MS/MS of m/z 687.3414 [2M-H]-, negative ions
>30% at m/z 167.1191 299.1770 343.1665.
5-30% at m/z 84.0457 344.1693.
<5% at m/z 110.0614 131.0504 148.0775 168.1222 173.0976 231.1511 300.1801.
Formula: C19H24N2O4
Groups: carboxylic acid; amide; benzene ring
Name: 1-[4-(3-phenylpropanoyl)-1,4-diazepane-1-carbonyl]cyclopropane-1-carboxylic acid
Smiles: O=C(CCc1ccccc1)N1CCCN(C(=O)C2(C(=O)O)CC2)CC1
Instrument: Bruker timsTOF Pro 2
Collision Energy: stepped 20/40/60 eV
Ccs: 259.3
